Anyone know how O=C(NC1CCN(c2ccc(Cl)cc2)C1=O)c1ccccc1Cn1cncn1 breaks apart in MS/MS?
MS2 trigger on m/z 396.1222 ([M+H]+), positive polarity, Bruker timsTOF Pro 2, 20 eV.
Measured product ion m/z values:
above 30% of base peak: 396.122,327.090 | 5-30%: 186.067
